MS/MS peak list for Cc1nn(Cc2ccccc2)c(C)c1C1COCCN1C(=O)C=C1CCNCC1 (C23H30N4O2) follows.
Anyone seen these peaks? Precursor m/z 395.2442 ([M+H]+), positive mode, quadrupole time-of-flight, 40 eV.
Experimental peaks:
intense (> 30 %): [91.054 [C7H7+]	124.076 [C7H10NO+]	150.091 [C9H12NO+]	180.103 [C10H14NO2+]]
moderate (5–30 %): [86.060 [C4H8NO+]	95.050 [C6H7O+]	96.081 [C6H10N+]	122.060 [C7H8NO+]	138.090	152.105	187.124 [C12H15N2+]	229.132]
